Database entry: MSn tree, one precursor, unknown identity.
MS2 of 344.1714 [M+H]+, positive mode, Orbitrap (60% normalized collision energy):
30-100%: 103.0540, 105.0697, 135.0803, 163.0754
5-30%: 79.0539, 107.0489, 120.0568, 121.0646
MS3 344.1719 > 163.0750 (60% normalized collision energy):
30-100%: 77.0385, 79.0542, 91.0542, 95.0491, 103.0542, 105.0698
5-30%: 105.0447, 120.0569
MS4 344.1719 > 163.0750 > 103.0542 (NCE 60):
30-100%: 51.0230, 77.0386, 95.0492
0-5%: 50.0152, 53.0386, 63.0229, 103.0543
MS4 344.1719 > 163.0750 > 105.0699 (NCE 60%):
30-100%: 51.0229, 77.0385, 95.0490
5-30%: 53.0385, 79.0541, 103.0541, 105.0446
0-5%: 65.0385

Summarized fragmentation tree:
C17H22N5O3+ -(C7H11N5O)-> C10H11O2+ -(C2H4O2)-> C8H7+
C17H22N5O3+ -(C7H11N5O)-> C10H11O2+ -(C2H2O2)-> C8H9+
Formula: C17H21N5O3
Smiles: COc1ccc2c(c1)C(n1cc(CN3CCNC(=O)C3)nn1)CCO2
